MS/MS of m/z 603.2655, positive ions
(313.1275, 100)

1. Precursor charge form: [2M+Na]+
2. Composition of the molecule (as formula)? C14H18N4O3
3. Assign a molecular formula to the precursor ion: C28H36N8NaO6+
4. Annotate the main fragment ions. 313.1275 C14H18N4NaO3+
5. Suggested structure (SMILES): Cn1ccc(NC(=O)CN2C(=O)C3CCCCC3C2=O)n1
6. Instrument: Bruker timsTOF Pro 2
7. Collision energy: 40 eV
8. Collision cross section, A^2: 242.3
